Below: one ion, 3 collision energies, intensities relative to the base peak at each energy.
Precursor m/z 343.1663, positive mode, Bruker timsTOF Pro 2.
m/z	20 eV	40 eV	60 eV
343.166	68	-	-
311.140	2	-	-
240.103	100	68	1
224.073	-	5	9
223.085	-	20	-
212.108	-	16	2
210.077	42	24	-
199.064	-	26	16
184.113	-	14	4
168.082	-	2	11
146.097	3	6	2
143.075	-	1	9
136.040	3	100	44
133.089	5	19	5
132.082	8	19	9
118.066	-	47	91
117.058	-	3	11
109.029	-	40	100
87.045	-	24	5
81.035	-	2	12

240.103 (C15H14NO2+) dominates at low energy and 109.029 (C6H5O2+) at high energy.
{"adduct": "[M+H]+", "fragments": "240.103 C15H14NO2+, 212.108 C14H14NO+, 210.077 C10H12NO4+, 199.064 C12H9NO2+, 184.113 C13H14N+, 168.082 C12H10N+, 136.040 C7H6NO2+, 133.089 C9H11N+", "formula": "C19H22N2O4", "smiles": "COC(=O)CCNC(=O)c1ccoc1CN1c2ccccc2CC1C"}
